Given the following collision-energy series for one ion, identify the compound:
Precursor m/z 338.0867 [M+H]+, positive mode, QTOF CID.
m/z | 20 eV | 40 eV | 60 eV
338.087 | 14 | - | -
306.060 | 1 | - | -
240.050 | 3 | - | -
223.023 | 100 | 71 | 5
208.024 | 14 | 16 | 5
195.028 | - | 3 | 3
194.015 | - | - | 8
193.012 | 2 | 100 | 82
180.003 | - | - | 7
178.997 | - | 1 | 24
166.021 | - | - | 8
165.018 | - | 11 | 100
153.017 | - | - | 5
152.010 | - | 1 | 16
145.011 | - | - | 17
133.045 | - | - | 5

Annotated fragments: 223.023 C11H8FO2S+; 208.024 C10H7FNOS+; 193.012 C10H6FOS+; 178.997 C9H4FOS+; 152.010 C8H5FS+. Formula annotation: C16H16FNO4S. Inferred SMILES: COC(=O)c1sc2cccc(F)c2c1CNC(=O)C1CCOC1.
